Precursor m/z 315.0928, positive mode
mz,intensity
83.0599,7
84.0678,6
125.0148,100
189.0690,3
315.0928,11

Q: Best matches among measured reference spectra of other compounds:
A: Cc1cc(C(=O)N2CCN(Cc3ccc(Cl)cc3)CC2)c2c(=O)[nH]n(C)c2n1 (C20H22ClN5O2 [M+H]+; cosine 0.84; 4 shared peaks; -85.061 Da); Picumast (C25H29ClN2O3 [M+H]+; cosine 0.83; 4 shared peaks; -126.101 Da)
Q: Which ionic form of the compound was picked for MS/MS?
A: [M+H]+
Q: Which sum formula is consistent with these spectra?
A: C14H19ClN2O2S
Q: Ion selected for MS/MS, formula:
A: C14H20ClN2O2S+
Q: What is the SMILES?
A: O=S(=O)(C1CC1)N1CCN(Cc2ccc(Cl)cc2)CC1
Q: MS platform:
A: Orbitrap ID-X
Q: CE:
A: 30% (normalized)
